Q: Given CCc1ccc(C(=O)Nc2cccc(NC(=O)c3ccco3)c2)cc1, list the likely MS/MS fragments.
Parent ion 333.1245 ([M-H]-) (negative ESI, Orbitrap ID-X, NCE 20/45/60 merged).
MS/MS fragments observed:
W (<5%): [41.0028 49.0078 [C4H-] 133.0401 [C7H5N2O-]]
M (5-30%): [41.9980 [CNO-] 67.0183 [C4H3O-] 159.0192 [C8H3N2O2-]]
S (>30%): [265.0973 [C16H13N2O2-] 333.1239 [C20H17N2O3-]]
